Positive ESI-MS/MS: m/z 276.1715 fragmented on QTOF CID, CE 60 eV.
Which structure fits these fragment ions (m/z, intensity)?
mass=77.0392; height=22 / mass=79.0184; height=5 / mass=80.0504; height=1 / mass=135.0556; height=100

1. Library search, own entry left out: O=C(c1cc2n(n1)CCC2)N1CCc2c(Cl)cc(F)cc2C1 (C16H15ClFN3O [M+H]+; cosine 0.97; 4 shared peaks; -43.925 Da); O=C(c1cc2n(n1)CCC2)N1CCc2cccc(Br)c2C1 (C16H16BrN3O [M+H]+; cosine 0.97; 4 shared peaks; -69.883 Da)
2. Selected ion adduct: [M+H]+
3. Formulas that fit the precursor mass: C13H26NO3P (-2.9 ppm), C15H21N3O2 (+3.1 ppm), C14H26ClNO2 (-3.6 ppm), C12H25N3O2S (-9.2 ppm); 9 CHNOPSFCl formulas within 10 ppm
4. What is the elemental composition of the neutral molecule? C15H21N3O2
5. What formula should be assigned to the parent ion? C15H22N3O2+
6. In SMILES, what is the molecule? n1c(C(=O)N2CC3CCC(O)CC3C2)cc2n1CCC2
7. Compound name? 2-{4H,5H,6H-pyrrolo[1,2-b]pyrazole-2-carbonyl}-octahydro-1H-isoindol-5-ol
